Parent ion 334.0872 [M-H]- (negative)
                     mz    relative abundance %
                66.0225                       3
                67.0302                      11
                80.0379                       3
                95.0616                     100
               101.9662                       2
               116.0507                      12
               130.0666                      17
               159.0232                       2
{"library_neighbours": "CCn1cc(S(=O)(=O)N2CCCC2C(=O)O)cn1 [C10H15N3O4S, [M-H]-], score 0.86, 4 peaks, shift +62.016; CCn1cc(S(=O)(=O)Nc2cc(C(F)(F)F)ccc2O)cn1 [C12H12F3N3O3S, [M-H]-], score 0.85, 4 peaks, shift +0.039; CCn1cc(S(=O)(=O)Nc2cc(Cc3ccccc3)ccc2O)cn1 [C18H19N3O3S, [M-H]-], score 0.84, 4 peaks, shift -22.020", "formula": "C15H17N3O4S", "precursor_ion": "C15H16N3O4S-", "smiles": "c1(S(=O)(=O)N2CC(CC(=O)O)c3ccccc32)cnn(CC)c1", "instrument": "Bruker timsTOF Pro 2", "collision_energy": "60 eV", "ccs": "168.7"}
